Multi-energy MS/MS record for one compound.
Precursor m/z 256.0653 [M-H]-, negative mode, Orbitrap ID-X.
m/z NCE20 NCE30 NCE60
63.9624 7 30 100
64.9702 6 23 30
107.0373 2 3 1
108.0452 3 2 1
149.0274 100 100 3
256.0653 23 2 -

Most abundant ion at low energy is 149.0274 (C5H9O3S-); at high energy it is 63.9624 (O2S-).
- Annotate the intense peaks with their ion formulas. 149.0274 C5H9O3S-, 64.9702 HO2S-, 63.9624 O2S-
- Based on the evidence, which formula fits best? C11H15NO4S
- Which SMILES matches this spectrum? O=S(=O)(CC1CCCO1)Nc1ccccc1O
